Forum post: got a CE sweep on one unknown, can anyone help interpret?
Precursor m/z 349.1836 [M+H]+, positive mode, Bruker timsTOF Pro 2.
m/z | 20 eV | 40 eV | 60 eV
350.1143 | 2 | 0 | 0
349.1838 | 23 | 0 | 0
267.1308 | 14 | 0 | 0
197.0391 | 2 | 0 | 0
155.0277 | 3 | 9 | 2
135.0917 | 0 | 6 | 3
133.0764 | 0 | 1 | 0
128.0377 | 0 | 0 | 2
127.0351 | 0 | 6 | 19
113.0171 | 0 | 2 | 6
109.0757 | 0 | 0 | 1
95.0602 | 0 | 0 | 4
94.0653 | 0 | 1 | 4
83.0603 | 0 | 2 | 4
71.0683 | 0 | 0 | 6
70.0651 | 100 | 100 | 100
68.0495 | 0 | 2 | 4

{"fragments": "267.1308 C14H17F2N2O+; 127.0351 C7H5F2+; 70.0651 C4H8N+", "formula": "C18H22F2N4O", "smiles": "CC(CNC(=O)N1CCCC1c1cnn(C)c1)c1ccc(F)cc1F", "name": "N-[2-(2,4-difluorophenyl)propyl]-2-(1-methyl-1H-pyrazol-4-yl)pyrrolidine-1-carboxamide"}
